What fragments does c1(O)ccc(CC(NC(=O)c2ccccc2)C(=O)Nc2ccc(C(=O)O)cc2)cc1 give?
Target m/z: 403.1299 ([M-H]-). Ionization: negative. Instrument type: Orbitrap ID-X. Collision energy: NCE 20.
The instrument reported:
"Product m/z","relative abundance (%)","Annotation"
"92.051","4","C6H6N-"
"136.040","100","C7H6NO2-"
"160.040","52","C9H6NO2-"
"266.082","39","C16H12NO3-"
"282.077","6","C16H12NO4-"
"297.087","25","C16H13N2O4-"
"403.129","47","C23H19N2O5-"
